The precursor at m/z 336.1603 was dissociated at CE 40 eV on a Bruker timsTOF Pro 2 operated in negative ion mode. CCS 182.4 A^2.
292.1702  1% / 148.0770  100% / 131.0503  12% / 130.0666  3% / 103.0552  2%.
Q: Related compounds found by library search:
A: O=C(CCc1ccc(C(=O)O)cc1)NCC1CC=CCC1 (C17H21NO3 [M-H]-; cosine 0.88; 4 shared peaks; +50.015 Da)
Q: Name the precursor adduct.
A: [M-H]-
Q: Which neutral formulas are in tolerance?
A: C21H23NO3 (-0.6 ppm), C18H24FNO4 (-4.0 ppm), C19H22F3NO (+6.6 ppm), C17H27N3S2 (+8.7 ppm); 36 CHNOPSFCl formulas within 10 ppm
Q: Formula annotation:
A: C21H23NO3
Q: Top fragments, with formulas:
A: 148.0770 C9H10NO-; 131.0503 C9H7O-; 130.0666 C9H8N-
Q: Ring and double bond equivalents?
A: 11
Q: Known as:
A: 2-{2-[(1-methyl-1,2,3,4-tetrahydronaphthalen-1-yl)carbamoyl]ethyl}benzoic acid
Q: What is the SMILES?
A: CC1(NC(=O)CCc2ccccc2C(=O)O)CCCc2ccccc21
